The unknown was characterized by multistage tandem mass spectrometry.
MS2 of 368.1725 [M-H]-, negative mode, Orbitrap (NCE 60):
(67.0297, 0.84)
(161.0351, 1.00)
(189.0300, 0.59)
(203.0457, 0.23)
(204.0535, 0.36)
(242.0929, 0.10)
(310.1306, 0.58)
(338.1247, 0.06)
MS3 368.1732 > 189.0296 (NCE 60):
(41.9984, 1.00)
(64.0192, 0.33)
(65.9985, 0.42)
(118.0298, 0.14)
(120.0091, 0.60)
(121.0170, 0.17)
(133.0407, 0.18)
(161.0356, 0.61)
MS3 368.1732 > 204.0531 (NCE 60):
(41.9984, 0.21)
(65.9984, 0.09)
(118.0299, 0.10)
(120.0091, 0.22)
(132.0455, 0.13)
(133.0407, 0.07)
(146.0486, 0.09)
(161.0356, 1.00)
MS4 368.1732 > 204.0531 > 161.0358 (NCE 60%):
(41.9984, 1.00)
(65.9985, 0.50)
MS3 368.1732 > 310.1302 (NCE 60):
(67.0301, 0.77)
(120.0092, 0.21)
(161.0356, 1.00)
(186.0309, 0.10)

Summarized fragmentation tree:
C19H22N5O3- -(C10H17N3)-> C9H5N2O3-
C19H22N5O3- -(C3H6O)-> C16H16N5O2-
Q: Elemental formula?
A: C19H23N5O3
Q: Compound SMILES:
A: COc1cc2nc(CN3CCCC(n4ccnc4)C3)[nH]c(=O)c2cc1OC
